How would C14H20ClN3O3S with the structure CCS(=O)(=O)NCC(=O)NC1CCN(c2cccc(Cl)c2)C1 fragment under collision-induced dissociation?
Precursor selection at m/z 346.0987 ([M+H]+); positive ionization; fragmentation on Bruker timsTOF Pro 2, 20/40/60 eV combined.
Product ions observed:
346.100 [100] (C14H21ClN3O3S+)
180.058 [52] (C10H11ClN+)
138.011 [21] (C7H5ClN+)
111.000 [15] (C6H4Cl+)
179.049 [13] (C5H11N2O3S+)
140.027 [13] (C7H7ClN+)
207.069 [11] (C11H12ClN2+)
178.042 [10] (C10H9ClN+)
197.085 [5] (C10H14ClN2+)
144.081 [4] (C10H10N+)
253.098 [4]
145.089 [4] (C10H11N+)
152.027 [4] (C8H7ClN+)
117.058 [3] (C8H7N+)
130.066 [3] (C9H8N+)
122.028 [3] (C3H8NO2S+)
